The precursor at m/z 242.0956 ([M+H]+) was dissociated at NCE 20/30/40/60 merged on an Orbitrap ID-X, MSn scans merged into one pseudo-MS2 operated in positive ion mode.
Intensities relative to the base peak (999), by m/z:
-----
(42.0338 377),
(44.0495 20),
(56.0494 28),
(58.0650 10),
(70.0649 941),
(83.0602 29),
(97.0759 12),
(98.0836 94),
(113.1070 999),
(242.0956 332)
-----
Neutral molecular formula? C10H15N3O2S. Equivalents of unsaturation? 5. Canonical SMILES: CN1CCN(Cc2nc(C(=O)O)cs2)CC1.
